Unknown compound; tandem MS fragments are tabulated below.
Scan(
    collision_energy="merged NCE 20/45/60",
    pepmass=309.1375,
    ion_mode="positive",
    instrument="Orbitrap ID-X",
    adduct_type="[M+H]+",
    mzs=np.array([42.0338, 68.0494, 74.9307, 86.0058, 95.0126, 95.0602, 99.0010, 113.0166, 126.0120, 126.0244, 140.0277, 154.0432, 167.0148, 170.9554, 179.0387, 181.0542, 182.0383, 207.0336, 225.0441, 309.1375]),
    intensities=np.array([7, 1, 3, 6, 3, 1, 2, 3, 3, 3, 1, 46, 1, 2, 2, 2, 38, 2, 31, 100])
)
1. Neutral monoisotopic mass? 308.1307
2. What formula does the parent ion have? C14H21N4O2S+
3. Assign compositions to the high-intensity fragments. 225.0441 C8H9N4O2S+
4. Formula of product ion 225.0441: C8H9N4O2S+
5. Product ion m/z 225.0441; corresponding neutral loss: C6H12
6. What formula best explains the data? C14H20N4O2S
7. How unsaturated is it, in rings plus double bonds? 7
8. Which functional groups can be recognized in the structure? thioether, imidazole, pyrimidine
9. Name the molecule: 3-hexyl-1-methyl-6,7-dihydro[1,3]thiazolo[2,3-f]purine-2,4(1H,3H)-dione
10. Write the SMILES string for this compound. CCCCCCn1c(=O)c2c(nc3n2CCS3)n(C)c1=O
